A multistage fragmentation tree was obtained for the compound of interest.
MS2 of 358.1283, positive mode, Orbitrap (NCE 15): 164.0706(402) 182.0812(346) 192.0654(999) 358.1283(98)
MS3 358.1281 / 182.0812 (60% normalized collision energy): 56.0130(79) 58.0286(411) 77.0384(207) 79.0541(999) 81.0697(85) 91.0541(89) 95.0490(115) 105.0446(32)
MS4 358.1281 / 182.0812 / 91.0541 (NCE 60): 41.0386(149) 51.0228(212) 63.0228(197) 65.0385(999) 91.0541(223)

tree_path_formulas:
C19H20NO6+, minus C10H8O3 gives C9H12NO3+, minus C2H5NO3 gives C7H7+
Q: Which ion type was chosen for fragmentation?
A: [M+H]+
Q: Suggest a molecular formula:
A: C19H19NO6
Q: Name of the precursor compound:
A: 2-(4-methoxyphenyl)-2-oxoethyl (1,3-dioxo-1,3,3a,4,7,7a-hexahydro-2H-isoindol-2-yl)acetate
Q: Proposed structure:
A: COc1ccc(C(=O)COC(=O)CN2C(=O)C3CC=CCC3C2=O)cc1
